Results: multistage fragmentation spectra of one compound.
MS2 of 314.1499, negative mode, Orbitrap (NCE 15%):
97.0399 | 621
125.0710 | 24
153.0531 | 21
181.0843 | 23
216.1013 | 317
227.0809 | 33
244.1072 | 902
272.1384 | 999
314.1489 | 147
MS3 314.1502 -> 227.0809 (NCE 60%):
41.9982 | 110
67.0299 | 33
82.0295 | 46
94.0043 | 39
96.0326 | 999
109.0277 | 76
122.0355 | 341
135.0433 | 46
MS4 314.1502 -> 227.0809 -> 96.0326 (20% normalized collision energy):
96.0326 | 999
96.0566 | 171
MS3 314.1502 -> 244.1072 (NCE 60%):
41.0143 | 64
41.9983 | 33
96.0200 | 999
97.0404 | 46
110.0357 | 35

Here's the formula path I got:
C17H20N3O3- -(C4H9NO)-> C13H11N2O2- -(C9H7O)-> C4H4N2O-
C17H20N3O3- -(C4H6O)-> C13H14N3O2-
ADDUCT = [M-H]-
FORMULA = C17H21N3O3
SMILES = Cc1cc(NC(=O)C(Cc2ccccc2)NC(=O)C(C)C)no1
